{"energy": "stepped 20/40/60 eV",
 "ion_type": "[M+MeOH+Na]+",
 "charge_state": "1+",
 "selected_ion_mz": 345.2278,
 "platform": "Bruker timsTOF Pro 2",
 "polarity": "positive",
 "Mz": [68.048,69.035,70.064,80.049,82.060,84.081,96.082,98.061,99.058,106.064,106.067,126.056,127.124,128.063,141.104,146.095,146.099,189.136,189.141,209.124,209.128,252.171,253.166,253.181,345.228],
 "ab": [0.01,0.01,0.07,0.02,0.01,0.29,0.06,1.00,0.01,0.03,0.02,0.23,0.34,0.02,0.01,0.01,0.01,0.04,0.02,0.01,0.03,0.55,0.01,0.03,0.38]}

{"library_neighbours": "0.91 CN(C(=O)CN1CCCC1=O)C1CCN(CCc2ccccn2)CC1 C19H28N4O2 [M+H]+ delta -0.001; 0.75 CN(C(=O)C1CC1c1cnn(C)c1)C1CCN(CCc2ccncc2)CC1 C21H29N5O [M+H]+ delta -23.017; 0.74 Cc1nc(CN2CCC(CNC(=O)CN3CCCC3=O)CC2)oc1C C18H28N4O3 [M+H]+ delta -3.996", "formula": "C16H26N4O", "precursor_ion": "C17H30N4NaO2+", "fragments": "127.124 C7H15N2+; 98.061 C5H8NO+; 96.082 C6H10N+; 84.081 C5H10N+; 70.064 C4H8N+", "diagnostic_ions": "84.081 = tetrahydropyridinium (piperidine type)", "smiles": "c1(N(C)C2CCN(CCC3(O)CCC3)CC2)cccnn1", "name": "1-(2-{4-[methyl(pyridazin-3-yl)amino]piperidin-1-yl}ethyl)cyclobutan-1-ol"}
